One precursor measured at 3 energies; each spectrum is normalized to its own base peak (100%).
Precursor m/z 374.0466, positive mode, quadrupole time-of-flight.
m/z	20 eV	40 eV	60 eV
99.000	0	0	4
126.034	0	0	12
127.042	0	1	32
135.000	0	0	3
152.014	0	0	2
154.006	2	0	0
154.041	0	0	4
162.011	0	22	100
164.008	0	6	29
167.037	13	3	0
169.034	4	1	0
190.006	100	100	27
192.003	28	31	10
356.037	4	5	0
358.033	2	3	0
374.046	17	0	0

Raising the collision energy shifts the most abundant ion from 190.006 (C10H5ClNO+) to 162.011 (C9H5ClN+).
Give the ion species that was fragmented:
[M+H]+
Annotate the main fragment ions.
190.006 C10H5ClNO+; 167.037 C8H8ClN2+; 162.011 C9H5ClN+; 127.042 C9H5N+; 126.034 C9H4N+
Chemical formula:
C18H13Cl2N3O2
Molecular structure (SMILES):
c1(Cl)cc(C(=O)Nc2ccc(Cl)c(C(=O)NC)c2)c2ncccc2c1
